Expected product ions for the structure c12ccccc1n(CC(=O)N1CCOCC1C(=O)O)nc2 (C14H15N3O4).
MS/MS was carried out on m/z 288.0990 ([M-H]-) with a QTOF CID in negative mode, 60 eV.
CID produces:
77.040/0.54 102.036/1.00 [C7H4N-] 117.045/0.05 [C7H5N2-] 130.052/0.17 [C5H8NO3-] 131.062/0.90 [C8H7N2-] 131.068/0.13
